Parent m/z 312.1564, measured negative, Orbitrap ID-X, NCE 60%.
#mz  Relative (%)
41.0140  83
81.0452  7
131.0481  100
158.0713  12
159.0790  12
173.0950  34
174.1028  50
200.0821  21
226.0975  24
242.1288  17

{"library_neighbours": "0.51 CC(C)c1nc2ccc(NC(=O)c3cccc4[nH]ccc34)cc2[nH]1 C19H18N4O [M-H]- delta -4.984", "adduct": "[M-H]-", "neutral_mass": "313.1651", "candidate_formulas": "C10H19F4N7 (-0.4 ppm), C13H29FNO2PS (-1.2 ppm), C20H21F2N (-1.7 ppm), C15H27N3S2 (-3.1 ppm), C15H19N7O (-4.6 ppm); 12 CHNOPSFCl formulas within 5 ppm", "formula": "C15H19N7O", "precursor_ion": "C15H18N7O-", "smiles": "CC(C)c1nc2ccc(NC(=O)CCCn3cnnn3)cc2[nH]1"}
